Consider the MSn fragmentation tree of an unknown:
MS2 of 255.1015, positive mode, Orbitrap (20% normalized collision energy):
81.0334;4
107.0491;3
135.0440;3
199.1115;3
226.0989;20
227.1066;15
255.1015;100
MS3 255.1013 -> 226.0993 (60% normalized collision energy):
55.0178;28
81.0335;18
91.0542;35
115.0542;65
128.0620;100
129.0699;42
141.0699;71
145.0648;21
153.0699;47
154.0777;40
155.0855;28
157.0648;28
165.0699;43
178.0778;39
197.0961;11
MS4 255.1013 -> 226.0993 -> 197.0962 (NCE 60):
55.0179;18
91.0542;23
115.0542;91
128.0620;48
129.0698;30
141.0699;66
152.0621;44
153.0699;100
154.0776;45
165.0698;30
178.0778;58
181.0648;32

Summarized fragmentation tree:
C16H15O3+ -(CHO)-> C15H14O2+ -(CHO)-> C14H13O+
State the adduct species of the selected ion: [M+H]+. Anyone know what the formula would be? C16H14O3. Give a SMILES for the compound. O=C1C(=Cc2ccco2)CCCC1=Cc1ccco1.
